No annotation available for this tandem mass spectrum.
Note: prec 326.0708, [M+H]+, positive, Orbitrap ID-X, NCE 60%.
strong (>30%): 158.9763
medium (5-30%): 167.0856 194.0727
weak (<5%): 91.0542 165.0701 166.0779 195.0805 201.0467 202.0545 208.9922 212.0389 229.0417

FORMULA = C16H17Cl2NO2
SMILES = OCCNCc1cccc(OCc2ccc(Cl)cc2Cl)c1
NAME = 2-({3-[(2,4-dichlorobenzyl)oxy]benzyl}amino)ethanol
